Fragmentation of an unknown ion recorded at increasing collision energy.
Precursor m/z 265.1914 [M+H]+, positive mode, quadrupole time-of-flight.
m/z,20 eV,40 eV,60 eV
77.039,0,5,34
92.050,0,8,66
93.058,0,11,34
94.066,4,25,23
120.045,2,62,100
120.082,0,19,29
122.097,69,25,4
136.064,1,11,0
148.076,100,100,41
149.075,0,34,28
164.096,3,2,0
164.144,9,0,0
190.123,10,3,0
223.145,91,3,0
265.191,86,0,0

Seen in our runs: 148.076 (C9H10NO+) tops the low-energy scan, 120.045 (C7H6NO+) tops the high-energy scan.
1. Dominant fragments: 223.145 C12H19N2O2+, 190.123 C12H16NO+, 148.076 C9H10NO+, 122.097 C8H12N+, 120.082 C8H10N+, 120.045 C7H6NO+, 94.066 C6H8N+, 93.058 C6H7N+
2. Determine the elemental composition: C15H24N2O2
3. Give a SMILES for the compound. CCN(c1ccc(C(=O)NCC(C)O)cc1)C(C)C
4. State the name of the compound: 4-[ethyl(propan-2-yl)amino]-N-[(2S)-2-hydroxypropyl]benzamide
